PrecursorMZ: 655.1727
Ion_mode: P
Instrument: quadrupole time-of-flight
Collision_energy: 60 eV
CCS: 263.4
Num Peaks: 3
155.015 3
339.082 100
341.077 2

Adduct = [2M+Na]+
Formula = C13H20N2O3S2
Smiles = CC(C)Cc1nc(C(=O)NC2(C)CCS(=O)(=O)C2)cs1
